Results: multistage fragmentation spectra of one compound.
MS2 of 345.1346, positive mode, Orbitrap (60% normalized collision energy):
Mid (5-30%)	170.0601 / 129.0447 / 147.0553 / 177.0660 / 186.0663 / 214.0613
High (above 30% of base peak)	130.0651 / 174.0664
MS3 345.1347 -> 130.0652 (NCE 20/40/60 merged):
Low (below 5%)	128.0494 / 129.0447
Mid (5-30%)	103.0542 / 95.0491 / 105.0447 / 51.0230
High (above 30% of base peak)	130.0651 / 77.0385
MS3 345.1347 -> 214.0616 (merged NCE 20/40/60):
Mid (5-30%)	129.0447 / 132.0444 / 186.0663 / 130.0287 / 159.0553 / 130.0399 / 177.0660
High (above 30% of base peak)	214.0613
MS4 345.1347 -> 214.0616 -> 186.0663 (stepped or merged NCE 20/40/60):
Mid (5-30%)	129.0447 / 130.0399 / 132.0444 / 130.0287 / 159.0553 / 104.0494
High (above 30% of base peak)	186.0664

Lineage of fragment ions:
C20H17N4O2+ -(C11H9N3O2)-> C9H8N+
C20H17N4O2+ -(C9H9N)-> C11H8N3O2+ -(CO)-> C10H8N3O+
{"adduct": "[M+H]+", "formula": "C20H16N4O2", "class": "Organoheterocyclic compounds > Diazanaphthalenes > Benzodiazines", "smiles": "O=C1NCc2nc3ccccc3c(=O)n2C1Cc1c[nH]c2ccccc12", "name": "Glyantrypine"}
